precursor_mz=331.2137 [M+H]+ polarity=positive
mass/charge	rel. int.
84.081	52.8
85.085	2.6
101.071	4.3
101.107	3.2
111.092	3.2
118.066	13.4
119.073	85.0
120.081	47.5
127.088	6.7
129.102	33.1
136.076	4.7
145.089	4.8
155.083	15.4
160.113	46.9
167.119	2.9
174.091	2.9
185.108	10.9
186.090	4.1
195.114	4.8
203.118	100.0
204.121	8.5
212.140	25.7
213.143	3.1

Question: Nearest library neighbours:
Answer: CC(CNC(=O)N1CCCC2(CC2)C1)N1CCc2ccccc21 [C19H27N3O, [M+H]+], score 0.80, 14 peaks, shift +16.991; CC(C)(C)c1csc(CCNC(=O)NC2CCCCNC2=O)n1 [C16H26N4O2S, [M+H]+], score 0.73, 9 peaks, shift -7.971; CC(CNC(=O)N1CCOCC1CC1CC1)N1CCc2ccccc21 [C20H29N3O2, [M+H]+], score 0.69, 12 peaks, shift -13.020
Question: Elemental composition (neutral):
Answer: C18H26N4O2
Question: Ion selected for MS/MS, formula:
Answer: C18H27N4O2+
Question: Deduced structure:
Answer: CC(CNC(=O)NC1CCCCNC1=O)N1CCc2ccccc21
Question: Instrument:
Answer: Bruker timsTOF Pro 2
Question: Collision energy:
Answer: 40 eV
Question: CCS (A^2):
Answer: 179.8
